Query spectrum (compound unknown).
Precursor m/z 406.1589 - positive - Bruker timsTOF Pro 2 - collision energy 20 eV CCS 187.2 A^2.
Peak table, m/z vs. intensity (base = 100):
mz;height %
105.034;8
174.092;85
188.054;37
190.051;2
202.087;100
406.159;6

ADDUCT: [M+H]+
FORMULA: C23H23N3O2S
GROUPS: amide; benzene ring; pyrrolidine; thiazole
NAME: 1-benzoyl-N-{[4-(2-methyl-1,3-thiazol-4-yl)phenyl]methyl}pyrrolidine-2-carboxamide
SMILES: Cc1nc(-c2ccc(CNC(=O)C3CCCN3C(=O)c3ccccc3)cc2)cs1
